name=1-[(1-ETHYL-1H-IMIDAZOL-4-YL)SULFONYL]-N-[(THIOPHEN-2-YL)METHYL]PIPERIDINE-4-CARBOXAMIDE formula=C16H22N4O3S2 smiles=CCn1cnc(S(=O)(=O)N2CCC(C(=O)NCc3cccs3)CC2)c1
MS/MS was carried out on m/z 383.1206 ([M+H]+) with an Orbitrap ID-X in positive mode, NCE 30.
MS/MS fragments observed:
Large (>30%) at m/z 97.0106.
Medium (5-30%) at m/z 97.0760 / 242.0961 / 270.0911 / 285.1021 / 383.1211.
Small (<5%) at m/z 188.0491 / 193.0795.
